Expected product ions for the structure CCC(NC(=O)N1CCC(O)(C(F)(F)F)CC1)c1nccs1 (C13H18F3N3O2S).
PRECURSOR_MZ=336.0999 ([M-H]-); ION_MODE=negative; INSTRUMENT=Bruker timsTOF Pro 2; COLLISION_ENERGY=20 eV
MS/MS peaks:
| m/z | rel. int. | ion |
|---|---|---|
| 184.055 | 100 | C7H10N3OS- |
| 266.097 | 86 | C12H16N3O2S- |
| 196.054 | 27 | C8H10N3OS- |
| 336.100 | 9 | C13H17F3N3O2S- |
| 196.061 | 5 |  |
| 168.061 | 4 |  |
